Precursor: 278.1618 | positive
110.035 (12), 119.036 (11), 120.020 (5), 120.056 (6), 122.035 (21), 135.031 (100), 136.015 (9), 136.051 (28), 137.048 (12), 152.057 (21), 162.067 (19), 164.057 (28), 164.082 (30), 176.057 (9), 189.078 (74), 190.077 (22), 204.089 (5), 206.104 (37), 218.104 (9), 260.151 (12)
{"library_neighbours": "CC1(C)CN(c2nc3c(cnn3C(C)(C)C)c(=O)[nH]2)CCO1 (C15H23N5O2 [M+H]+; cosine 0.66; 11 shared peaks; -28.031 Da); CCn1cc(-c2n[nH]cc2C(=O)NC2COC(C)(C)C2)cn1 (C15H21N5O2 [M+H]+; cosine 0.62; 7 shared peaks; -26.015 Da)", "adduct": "[M+H]+", "candidate_formulas": "C10H20FN5O3 (-1.8 ppm), C13H19N5O2 (+2.3 ppm), C8H20ClN9 (+5.4 ppm), C10H23N5O2S (-9.8 ppm); 9 CHNOPSFCl formulas within 10 ppm", "formula": "C13H19N5O2", "smiles": "CCC1CN(c2nc(=O)c3cn[nH]c3[nH]2)CC(CC)O1", "instrument": "Bruker timsTOF Pro 2", "collision_energy": "40 eV", "ccs": "168.2"}
